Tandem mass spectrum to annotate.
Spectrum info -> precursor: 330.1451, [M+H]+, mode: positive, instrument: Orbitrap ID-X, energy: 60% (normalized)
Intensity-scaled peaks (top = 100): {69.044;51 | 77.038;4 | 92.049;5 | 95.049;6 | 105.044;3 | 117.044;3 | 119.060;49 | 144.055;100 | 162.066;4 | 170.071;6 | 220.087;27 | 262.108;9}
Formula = C18H15N7
Smiles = c1(-n2cccn2)nc(Nc2ccccc2)nc(Nc2ccccc2)n1
